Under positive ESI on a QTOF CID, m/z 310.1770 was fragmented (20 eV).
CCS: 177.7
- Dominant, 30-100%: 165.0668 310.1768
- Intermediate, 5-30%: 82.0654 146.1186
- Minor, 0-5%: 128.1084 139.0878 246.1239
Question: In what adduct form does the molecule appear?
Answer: [M+H]+
Question: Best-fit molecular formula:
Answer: C15H23N3O4
Question: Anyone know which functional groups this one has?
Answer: alcohol; methoxy; urea; pyridine
Question: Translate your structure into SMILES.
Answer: CCOC1CC(O)(CNC(=O)Nc2ccc(OC)nc2C)C1
